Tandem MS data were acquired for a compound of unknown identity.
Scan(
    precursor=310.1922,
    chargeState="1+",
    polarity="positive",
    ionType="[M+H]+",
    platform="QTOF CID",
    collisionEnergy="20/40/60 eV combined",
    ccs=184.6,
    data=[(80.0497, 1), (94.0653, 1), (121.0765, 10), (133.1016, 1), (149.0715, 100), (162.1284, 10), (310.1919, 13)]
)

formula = C19H23N3O
smiles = Cc1cc(C)c2c(c1)CCN(C(=O)Nc1ccc(C)nc1C)C2
